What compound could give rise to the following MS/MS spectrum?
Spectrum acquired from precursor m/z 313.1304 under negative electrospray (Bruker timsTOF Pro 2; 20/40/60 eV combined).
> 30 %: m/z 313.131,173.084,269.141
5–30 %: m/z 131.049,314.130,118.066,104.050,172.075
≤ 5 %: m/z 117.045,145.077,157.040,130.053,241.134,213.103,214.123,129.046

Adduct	[M-H]-
Precursor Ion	C16H17N4O3-
Formula	C16H18N4O3
Groups	carboxylic acid, amide, benzene ring
Smiles	Cc1n[nH]c(-c2ccc(NC(=O)C3CCC(C(=O)O)C3)cc2)n1
